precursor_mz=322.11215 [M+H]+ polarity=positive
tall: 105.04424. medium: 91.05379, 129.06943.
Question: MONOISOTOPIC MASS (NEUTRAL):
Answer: 321.1048
Question: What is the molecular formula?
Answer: C17H15N5S
Question: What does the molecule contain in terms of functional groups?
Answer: benzene ring; pyridine
Question: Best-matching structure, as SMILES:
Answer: c1ccc(CCCc2nn3c(-c4cccnc4)nnc3s2)cc1
Question: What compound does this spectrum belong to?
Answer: 6-(3-phenylpropyl)-3-(3-pyridinyl)[1,2,4]triazolo[3,4-b][1,3,4]thiadiazole
Question: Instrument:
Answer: Orbitrap ID-X
Question: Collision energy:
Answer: NCE 60
